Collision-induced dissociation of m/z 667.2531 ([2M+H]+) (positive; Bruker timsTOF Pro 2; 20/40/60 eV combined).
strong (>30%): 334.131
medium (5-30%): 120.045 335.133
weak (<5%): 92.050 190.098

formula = C18H15N5O2
fragments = 334.131 C18H16N5O2+, 92.050 C6H6N+
groups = benzene ring, pyridine, imidazole
smiles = Cc1ncccc1-c1nc(-c2cccc(-n3c(C)c[nH]c3=O)c2)no1
name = 5-methyl-1-{3-[5-(2-methylpyridin-3-yl)-1,2,4-oxadiazol-3-yl]phenyl}-2,3-dihydro-1H-imidazol-2-one
